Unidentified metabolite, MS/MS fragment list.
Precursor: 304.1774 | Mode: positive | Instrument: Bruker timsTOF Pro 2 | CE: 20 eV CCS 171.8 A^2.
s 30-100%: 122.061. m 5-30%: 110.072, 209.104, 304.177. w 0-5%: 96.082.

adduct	[M+H]+
formula	C15H21N5O2
smiles	COC1CC(c2nc(C)n[nH]2)N(C(=O)c2ccc(C)n2C)C1
